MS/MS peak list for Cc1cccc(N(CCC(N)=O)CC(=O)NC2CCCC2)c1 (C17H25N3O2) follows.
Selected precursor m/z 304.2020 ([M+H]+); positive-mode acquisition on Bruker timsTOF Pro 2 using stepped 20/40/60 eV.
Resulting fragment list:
> [98.097, 19] <C6H12N+>
> [120.082, 35] <C8H10N+>
> [134.097, 13] <C9H12N+>
> [174.092, 5] <C11H12NO+>
> [191.119, 26] <C11H15N2O+>
> [233.166, 9] <C14H21N2O+>
> [245.166, 100] <C15H21N2O+>
> [304.202, 16] <C17H26N3O2+>
CCS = 178.8
